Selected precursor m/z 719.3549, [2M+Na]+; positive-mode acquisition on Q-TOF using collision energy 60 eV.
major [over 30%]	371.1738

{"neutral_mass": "348.1838", "formula": "C22H24N2O2"}
